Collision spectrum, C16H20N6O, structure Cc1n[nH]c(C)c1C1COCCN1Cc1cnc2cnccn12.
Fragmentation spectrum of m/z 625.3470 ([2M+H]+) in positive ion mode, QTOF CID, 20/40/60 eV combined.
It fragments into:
mass/charge = 109.077; 194.130; 313.178
Int. = 104; 43; 999
assignment = C6H9N2+; C10H16N3O+; C16H21N6O+
